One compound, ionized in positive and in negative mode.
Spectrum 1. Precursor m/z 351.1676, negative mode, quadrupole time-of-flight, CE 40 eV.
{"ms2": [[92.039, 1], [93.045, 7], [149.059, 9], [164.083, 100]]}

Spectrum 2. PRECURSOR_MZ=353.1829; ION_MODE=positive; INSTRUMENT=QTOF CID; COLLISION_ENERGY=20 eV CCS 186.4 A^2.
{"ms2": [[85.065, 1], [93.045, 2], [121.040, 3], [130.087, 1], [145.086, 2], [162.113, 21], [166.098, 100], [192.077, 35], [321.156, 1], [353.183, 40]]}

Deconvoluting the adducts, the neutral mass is 352.1749 from 351.1676 as [M-H]-, 352.1756 from 353.1829 as [M+H]+.
Formula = C16H24N4O5
Fragments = from the [M+H]+ precursor, 192.077 C9H10N3O2+; 166.098 C8H12N3O+; 162.113 C7H16NO3+
Smiles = COCC(C)(CC(=O)OC)NC(=O)Nc1ccnc(C(=O)N(C)C)c1
